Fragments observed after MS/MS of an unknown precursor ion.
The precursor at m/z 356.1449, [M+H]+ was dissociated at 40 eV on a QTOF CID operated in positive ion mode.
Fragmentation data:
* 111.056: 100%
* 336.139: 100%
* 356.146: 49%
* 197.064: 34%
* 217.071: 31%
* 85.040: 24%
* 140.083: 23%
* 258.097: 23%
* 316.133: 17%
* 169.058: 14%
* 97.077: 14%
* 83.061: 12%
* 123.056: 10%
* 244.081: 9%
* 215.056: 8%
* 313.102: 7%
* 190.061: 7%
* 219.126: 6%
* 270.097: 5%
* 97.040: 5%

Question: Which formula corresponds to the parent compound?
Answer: C14H16F3N7O
Question: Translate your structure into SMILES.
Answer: C1CN(c2nn3c(C(F)(F)F)nnc3c(C)c2C)CC2CNC(=O)N12
Question: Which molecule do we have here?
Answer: 7-[7,8-dimethyl-3-(trifluoromethyl)-[1,2,4]triazolo[4,3-b]pyridazin-6-yl]-octahydroimidazo[1,5-a]pyrazin-3-one
